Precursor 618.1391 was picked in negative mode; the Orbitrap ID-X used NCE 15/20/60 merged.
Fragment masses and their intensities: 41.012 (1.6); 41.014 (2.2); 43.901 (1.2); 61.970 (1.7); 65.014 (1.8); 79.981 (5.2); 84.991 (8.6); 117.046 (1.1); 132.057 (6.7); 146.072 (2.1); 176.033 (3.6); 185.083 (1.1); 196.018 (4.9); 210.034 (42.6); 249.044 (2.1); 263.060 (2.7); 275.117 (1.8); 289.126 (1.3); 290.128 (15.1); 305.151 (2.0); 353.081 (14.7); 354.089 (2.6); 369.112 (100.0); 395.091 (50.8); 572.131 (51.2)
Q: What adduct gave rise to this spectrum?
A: [M+HCOO]-
Q: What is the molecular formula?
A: C25H22F3N7O4S
Q: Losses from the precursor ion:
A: CH2O2 (formic acid from the adduct) to 572.131
Q: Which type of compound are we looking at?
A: Organic nitrogen compounds > Organonitrogen compounds > Amines
Q: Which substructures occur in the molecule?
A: aniline nitrogen, sulfonamide, urea, benzene ring, pyrimidine, trifluoromethyl
Q: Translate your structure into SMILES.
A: CN(c1ccc(NC(=O)Nc2ccc(OC(F)(F)F)cc2)cc1)c1ccnc(Nc2cccc(S(N)(=O)=O)c2)n1
